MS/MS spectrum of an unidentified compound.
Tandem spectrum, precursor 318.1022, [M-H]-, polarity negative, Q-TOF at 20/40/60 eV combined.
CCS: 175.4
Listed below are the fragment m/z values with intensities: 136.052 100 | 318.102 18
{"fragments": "136.052 C6H6N3O-", "formula": "C16H18ClN3O2", "groups": "amide; benzene ring; pyrazole; aryl chloride", "smiles": "Cc1n[nH]c(NC(=O)c2c(Cl)cccc2OCC2CC2)c1C", "name": "2-chloro-6-(cyclopropylmethoxy)-N-(3,4-dimethyl-1H-pyrazol-5-yl)benzamide"}
